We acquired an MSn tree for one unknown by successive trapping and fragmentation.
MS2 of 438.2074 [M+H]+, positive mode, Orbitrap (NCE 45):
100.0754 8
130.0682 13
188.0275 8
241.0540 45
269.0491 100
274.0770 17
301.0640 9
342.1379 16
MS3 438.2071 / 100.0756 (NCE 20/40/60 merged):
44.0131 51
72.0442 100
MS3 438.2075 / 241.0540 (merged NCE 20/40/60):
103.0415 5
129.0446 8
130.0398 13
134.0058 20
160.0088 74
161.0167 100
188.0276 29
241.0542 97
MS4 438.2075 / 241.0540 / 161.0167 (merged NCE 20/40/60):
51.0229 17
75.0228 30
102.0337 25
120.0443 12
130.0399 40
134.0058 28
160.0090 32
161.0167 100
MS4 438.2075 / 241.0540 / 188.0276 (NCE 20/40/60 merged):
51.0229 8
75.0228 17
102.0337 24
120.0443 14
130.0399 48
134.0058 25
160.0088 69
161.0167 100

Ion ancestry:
C22H28N7OS+, minus C17H18N6S gives C5H10NO+
C22H28N7OS+, minus C10H19N3O gives C12H9N4S+, minus C3H3N gives C9H6N3S+
1. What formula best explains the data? C22H27N7OS
2. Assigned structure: N(CC)(CC)C(=O)CSc1nc2ccccc2c2nc(CCn3nc(C)cc3C)nn12
